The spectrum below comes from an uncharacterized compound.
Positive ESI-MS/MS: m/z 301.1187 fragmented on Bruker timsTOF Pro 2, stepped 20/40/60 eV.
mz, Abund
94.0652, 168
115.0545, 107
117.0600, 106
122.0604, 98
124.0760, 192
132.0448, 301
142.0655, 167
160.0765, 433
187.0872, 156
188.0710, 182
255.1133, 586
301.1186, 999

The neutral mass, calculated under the [M+H]+ assumption, is 301.1187 - 1.0073 = 300.1114 Da.
How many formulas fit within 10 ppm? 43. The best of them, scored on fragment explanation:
C16H16N2O4 +1.4 ppm, 96%
C14H18F2N2OS +2.1 ppm, 65%
C11H17ClN6O2 +4.2 ppm, 76%
C10H17N6O3P +4.8 ppm, 72%
C14H13FN6O -6.9 ppm, 65%
best_formula=C16H16N2O4 ppm_error=+1.4 rdbe=10
Peak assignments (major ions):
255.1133 C15H15N2O2+, loss of formic acid (or H2O + CO) (CH2O2)
187.0872 C11H11N2O+, loss of C5H6O3
132.0448 C8H6NO+, loss of C8H11NO3
124.0760 C7H10NO+, loss of C9H7NO3
122.0604 C7H8NO+, loss of C9H9NO3
94.0652 C6H8N+, loss of C10H9NO4
Observed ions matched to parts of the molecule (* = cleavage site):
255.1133 *Cc1cccc(NC(=O)c2oc(C3CC3)nc2C)c1
124.0760 *c1oc(C2CC2)nc1C
122.0604 *c1oc(C2CC2)nc1C
94.0652 *Nc1cccc(*)c1
Best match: 2-[3-(2-cyclopropyl-4-methyl-1,3-oxazole-5-amido)phenyl]acetic acid (C16H16N2O4), SMILES Cc1nc(C2CC2)oc1C(=O)Nc1cccc(CC(=O)O)c1
